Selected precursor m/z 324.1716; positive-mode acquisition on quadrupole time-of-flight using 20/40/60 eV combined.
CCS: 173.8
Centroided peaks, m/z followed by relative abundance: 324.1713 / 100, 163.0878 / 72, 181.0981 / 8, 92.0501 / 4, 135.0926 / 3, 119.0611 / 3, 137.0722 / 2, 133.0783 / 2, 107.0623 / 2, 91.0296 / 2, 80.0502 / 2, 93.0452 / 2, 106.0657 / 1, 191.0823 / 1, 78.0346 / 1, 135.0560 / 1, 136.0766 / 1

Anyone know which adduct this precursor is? [M+H]+
Top-ranked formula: C19H21N3O2
SMILES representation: O=C(c1cc(N2CCOCC2)ccn1)N1CCCc2ccccc21
Proposed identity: 1-[4-(morpholin-4-yl)pyridine-2-carbonyl]-1,2,3,4-tetrahydroquinoline
